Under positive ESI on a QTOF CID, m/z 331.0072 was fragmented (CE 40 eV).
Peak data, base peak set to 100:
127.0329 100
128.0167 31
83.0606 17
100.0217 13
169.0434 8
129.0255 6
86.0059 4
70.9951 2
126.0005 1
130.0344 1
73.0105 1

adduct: [M+H]+
neutral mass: 329.9997
formula: C13H12Cl2N2O2S
fragments: 169.0434 C7H9N2OS+; 128.0167 C5H6NOS+; 127.0329 C5H7N2S+; 100.0217 C4H6NS+; 86.0059 C3H4NS+
name: N-{4-[(3,4-dichlorophenoxy)methyl]-1,3-thiazol-2-yl}-N-methylacetamide
smiles: CC(=O)N(C)c1nc(COc2ccc(Cl)c(Cl)c2)cs1
